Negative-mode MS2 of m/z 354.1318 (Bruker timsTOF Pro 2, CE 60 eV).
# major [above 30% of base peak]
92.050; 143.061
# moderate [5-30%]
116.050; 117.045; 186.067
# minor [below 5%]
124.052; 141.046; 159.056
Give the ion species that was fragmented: [M-H]-. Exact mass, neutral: 355.1393. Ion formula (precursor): C16H16N7O3-. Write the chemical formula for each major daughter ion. 186.067 C10H8N3O-; 143.061 C9H7N2-; 124.052 C5H6N3O-. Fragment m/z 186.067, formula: C10H8N3O-. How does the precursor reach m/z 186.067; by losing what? C6H8N4O2. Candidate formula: C16H17N7O3. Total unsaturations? 12. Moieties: amide, benzene ring, pyrazole. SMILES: NC(=O)c1cc(C(=O)NCCCc2nc(=O)[nH][nH]2)nn1-c1ccccc1.
